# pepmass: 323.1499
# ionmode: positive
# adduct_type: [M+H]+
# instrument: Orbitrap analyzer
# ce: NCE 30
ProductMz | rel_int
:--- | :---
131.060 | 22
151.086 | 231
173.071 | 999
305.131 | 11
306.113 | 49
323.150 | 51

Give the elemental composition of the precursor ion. C18H19N4O2+. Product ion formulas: 173.071 C10H9N2O+, 151.086 C8H11N2O+. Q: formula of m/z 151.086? C8H11N2O+. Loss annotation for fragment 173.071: C8H10N2O. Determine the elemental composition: C18H18N4O2. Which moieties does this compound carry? amide, methoxy, benzene ring, imidazole. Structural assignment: COc1ccc(C=NNC(=O)CCc2nc3ccccc3[nH]2)cc1.
